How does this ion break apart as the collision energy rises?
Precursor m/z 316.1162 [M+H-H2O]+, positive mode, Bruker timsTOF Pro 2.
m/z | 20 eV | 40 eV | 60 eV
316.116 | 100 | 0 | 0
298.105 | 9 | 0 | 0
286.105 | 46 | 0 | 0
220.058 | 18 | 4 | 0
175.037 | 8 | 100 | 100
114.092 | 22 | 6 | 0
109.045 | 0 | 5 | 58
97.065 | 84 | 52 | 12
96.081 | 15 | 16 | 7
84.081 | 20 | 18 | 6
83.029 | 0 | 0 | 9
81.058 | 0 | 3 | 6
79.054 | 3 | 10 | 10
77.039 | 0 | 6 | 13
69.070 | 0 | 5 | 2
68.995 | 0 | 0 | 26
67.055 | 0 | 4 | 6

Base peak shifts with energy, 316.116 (C15H17F3NO3+) first, then 175.037 (C8H6F3O+) at the top of the ramp.
- Which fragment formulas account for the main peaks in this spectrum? 286.105 C14H15F3NO2+; 220.058 C9H9F3NO2+; 175.037 C8H6F3O+; 114.092 C6H12NO+; 97.065 C6H9O+; 96.081 C6H10N+; 84.081 C5H10N+; 79.054 C6H7+
- Formula: C15H18F3NO4
- Identify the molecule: N-[(4-hydroxyoxan-4-yl)methyl]-2-[4-(trifluoromethoxy)phenyl]acetamide
- What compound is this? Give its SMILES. O=C(Cc1ccc(OC(F)(F)F)cc1)NCC1(O)CCOCC1
